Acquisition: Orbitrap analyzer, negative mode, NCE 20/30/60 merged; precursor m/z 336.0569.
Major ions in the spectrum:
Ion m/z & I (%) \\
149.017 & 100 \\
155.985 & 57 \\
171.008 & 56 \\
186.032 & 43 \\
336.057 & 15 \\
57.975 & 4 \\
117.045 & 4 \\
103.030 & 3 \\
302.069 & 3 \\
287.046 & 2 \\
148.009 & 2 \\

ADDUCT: [M-H]-
FORMULA: C15H16ClN3O2S
PRECURSOR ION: C15H15ClN3O2S-
SMILES: COc1cc(NC(=S)NCc2cccnc2)c(OC)cc1Cl
